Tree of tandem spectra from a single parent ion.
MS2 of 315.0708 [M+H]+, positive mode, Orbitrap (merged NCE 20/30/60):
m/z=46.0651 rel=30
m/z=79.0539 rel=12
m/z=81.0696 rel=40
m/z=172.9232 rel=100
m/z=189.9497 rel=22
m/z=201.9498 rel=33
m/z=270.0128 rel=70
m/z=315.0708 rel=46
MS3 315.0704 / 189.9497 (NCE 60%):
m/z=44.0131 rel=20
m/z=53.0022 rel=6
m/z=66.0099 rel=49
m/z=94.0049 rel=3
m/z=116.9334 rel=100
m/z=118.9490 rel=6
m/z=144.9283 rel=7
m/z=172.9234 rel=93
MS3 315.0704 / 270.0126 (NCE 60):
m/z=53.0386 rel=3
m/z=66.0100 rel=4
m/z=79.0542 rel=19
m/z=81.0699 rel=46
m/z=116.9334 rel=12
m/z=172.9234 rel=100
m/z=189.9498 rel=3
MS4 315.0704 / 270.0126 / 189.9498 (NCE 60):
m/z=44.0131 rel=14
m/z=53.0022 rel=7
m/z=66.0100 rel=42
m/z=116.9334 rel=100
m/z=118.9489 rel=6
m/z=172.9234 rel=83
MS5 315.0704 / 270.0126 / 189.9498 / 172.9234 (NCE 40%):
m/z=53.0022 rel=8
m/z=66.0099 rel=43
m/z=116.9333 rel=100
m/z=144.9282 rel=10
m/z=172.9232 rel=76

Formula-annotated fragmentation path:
C13H20BrN2O2+, minus C8H15N gives C5H5BrNO2+
C13H20BrN2O2+, minus C2H7N gives C11H13BrNO2+, minus C6H8 gives C5H5BrNO2+, minus H3N gives C5H2BrO2+
formula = C13H19BrN2O2
smiles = CN(C)C1(CNC(=O)c2ccc(Br)o2)CCCC1
